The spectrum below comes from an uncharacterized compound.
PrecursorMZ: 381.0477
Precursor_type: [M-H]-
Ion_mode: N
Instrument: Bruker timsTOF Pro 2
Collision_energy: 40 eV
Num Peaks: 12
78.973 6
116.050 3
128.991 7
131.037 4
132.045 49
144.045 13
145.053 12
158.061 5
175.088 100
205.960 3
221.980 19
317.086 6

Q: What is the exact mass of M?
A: 382.0554
Q: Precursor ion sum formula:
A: C17H15ClFN2O3S-
Q: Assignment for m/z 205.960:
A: C7H4ClFO2S-
Q: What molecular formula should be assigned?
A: C17H16ClFN2O3S
Q: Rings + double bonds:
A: 10
Q: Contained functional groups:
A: lactam; sulfonamide; benzene ring; aryl fluoride; aryl chloride
Q: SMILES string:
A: C(c1ccc(Cl)c(F)c1)S(=O)(=O)NCCN1C(=O)Cc2ccccc21
